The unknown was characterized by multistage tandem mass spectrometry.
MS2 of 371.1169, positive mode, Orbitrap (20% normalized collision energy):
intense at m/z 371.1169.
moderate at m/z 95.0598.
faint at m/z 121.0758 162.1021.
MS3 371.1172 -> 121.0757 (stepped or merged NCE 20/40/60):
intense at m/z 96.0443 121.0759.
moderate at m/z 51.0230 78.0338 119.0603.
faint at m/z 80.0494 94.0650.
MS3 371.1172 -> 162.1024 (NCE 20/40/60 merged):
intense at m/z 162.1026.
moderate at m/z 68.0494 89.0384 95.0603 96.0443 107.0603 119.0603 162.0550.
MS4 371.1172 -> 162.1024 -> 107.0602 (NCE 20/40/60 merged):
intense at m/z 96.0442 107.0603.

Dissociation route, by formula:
C18H19N4O3S+ -(C11H10N2O3S)-> C7H9N2+
C18H19N4O3S+ -(C9H7NO3S)-> C9H12N3+ -(C3H5N)-> C6H7N2+
Q: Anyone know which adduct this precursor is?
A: [M+H]+
Q: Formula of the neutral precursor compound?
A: C18H18N4O3S
Q: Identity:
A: 6-{[4-(PYRIDIN-2-YL)PIPERAZIN-1-YL]SULFONYL}-1,2-DIHYDROQUINOLIN-2-ONE
Q: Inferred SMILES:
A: O=c1ccc2cc(S(=O)(=O)N3CCN(c4ccccn4)CC3)ccc2[nH]1
